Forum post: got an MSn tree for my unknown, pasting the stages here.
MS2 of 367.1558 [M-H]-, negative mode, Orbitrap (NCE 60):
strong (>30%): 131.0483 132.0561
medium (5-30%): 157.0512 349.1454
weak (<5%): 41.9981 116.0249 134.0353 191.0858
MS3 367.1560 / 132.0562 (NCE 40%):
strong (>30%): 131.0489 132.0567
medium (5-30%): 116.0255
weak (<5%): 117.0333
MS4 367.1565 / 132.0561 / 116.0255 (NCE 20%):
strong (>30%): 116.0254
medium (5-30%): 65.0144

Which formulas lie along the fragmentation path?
C23H19N4O-, minus C16H13NO gives C7H6N3-, minus CH4 gives C6H2N3-
Chemical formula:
C23H20N4O
Predicted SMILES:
Cc1nc2nccc(C(=O)N3CCc4ccccc4C3c3ccccc3)c2[nH]1
